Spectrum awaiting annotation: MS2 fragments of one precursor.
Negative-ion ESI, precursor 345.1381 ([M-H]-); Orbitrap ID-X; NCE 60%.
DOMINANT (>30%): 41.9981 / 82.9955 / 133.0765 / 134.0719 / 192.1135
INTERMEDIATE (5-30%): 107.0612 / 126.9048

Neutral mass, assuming [M-H]-: 345.1381 + 1.0073 = 346.1454 Da.
5 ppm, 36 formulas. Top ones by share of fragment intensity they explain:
C12H23ClN8S -0.3 ppm, 85%
C10H19FN10OS +1.7 ppm, 94%
C17H22N4O2S -2.8 ppm, 94%
C10H22N10S2 -4.8 ppm, 64%
Result: C17H22N4O2S (-2.8 ppm, RDBE 9). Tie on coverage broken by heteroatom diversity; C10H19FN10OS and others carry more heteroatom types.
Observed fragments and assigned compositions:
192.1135 C10H14N3O-, loss of C7H7NOS
134.0719 C7H8N3-, loss of C10H13NO2S
133.0765 C8H9N2-, loss of C9H12N2O2S
82.9955 C4H3S-, loss of C13H18N4O2
41.9981 CNO-, loss of C16H21N3OS; cyanate
The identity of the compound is O=C(CN1CCc2[nH]cnc2C12CCOCC2)NCc1cccs1, formula C17H22N4O2S.
